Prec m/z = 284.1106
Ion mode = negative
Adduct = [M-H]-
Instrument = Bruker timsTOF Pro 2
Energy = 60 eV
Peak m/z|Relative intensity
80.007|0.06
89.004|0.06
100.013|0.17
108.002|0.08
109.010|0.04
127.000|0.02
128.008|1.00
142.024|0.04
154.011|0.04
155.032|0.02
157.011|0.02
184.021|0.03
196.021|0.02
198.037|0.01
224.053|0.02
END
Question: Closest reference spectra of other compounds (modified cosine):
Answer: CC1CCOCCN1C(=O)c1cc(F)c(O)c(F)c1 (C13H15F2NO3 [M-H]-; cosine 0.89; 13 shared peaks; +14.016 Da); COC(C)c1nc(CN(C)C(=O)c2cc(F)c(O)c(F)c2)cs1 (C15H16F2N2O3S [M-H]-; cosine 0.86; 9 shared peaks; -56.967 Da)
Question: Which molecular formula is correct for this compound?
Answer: C14H17F2NO3
Question: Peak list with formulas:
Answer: 128.008 C6H2F2O-; 108.002 C6HFO-; 100.013 C5H2F2-
Question: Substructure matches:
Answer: amide; phenol; alcohol; benzene ring; pyrrolidine; aryl fluoride
Question: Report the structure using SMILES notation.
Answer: C1(CCCO)CCCN1C(=O)c1cc(F)c(O)c(F)c1
Question: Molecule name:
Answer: 2,6-difluoro-4-[2-(3-hydroxypropyl)pyrrolidine-1-carbonyl]phenol
